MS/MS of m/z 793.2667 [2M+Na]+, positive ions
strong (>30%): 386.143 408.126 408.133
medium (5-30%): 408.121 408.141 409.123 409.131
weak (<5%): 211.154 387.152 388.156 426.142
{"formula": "C21H18F3N3O", "rdbe": "13", "instrument": "Bruker timsTOF Pro 2", "collision_energy": "40 eV", "ccs": "285.7"}
